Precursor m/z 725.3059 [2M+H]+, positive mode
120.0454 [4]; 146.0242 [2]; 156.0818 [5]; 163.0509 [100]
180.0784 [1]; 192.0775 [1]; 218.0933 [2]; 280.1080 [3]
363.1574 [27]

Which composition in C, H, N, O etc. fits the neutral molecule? C19H18N6O2
Write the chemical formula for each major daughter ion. 363.1574 C19H19N6O2+, 163.0509 C8H7N2O2+, 120.0454 C7H6NO+
Annotation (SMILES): NC(=O)Nc1ccc(C(=O)N2CC(n3cc(-c4ccccc4)nn3)C2)cc1
Which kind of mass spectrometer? Bruker timsTOF Pro 2
Energy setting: 40 eV
CCS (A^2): 259.9
